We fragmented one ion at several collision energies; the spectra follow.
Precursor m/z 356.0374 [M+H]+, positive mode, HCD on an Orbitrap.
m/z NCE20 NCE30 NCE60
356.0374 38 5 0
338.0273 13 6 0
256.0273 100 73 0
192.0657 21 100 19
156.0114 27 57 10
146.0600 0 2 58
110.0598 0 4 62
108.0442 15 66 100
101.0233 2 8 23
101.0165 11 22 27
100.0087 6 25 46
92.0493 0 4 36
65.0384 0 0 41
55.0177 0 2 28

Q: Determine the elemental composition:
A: C13H13N3O5S2
Q: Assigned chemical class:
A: Benzenesulfonamides
Q: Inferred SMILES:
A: O=C(O)CCC(=O)Nc1ccc(S(=O)(=O)Nc2nccs2)cc1
Q: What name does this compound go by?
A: succinylsulfathiazole
